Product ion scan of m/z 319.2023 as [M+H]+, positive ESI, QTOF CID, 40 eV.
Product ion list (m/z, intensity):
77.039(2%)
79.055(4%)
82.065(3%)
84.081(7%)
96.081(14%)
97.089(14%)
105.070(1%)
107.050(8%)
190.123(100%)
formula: C18H26N2O3
smiles: O=C(CN1CCCC1COc1ccccc1)NCC1CCCO1
